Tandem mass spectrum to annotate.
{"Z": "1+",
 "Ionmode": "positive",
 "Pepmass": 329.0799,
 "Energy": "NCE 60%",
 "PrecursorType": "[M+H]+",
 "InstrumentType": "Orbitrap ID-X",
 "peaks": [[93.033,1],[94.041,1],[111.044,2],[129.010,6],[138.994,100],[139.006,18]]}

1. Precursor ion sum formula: C16H14ClN4O2+
2. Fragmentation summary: 138.994 C7H4ClO+
3. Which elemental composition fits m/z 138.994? C7H4ClO+
4. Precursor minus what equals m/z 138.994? C9H10N4O
5. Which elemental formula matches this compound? C16H13ClN4O2
6. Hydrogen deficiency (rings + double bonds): 12
7. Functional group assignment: methoxy, benzene ring, aryl chloride
8. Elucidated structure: COc1ccc(-c2nc(N)n(C(=O)c3ccccc3Cl)n2)cc1
